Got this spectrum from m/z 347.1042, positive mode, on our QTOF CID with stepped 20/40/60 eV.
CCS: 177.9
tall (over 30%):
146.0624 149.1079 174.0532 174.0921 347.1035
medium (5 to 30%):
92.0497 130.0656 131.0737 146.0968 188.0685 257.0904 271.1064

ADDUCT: [M+H]+
FORMULA: C15H17F3N2O2S
SMILES: O=C1C(N2CCS(=O)CC2)CCN1c1ccc(C(F)(F)F)cc1
